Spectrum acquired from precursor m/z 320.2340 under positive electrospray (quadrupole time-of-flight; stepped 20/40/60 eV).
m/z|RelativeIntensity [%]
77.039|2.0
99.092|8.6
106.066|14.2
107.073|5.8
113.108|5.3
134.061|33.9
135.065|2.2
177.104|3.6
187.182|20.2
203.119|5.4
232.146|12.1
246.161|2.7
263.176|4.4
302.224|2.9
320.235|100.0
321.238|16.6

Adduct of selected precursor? [M+H]+. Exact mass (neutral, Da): 319.2260. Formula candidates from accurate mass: C18H29N3O2 (+2.3 ppm), C16H34NO3P (-2.8 ppm), C11H26FN9O (+7.2 ppm); 10 CHNOPSFCl formulas within 10 ppm. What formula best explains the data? C18H29N3O2. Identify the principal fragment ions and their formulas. 232.146 C13H18N3O+, 187.182 C10H23N2O+, 134.061 C8H8NO+, 106.066 C7H8N+, 99.092 C5H11N2+. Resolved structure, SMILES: Cc1ccc(CC(=O)N2CCN(CC(O)C(C)(C)C)CC2)cn1.
